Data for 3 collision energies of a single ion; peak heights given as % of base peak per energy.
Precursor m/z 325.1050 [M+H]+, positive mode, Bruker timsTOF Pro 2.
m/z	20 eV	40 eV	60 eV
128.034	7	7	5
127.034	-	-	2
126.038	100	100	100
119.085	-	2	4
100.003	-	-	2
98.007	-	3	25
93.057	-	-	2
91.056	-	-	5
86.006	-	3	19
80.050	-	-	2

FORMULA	C15H20N2O2S2
SMILES	Cc1cc(C)c(S(=O)(=O)NC(C)(C)c2nccs2)c(C)c1
